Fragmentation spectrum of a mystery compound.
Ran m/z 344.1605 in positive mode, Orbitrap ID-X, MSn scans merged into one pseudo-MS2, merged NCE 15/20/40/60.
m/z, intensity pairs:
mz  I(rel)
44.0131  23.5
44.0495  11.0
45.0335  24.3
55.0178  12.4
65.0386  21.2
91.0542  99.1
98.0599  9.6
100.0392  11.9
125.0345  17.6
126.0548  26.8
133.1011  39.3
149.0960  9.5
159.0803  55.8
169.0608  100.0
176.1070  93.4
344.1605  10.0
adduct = [M+H]+
formula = C18H21N3O4
smiles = O=C(NCc1cn(CCO)c(=O)[nH]c1=O)c1ccc2c(c1)CCCC2
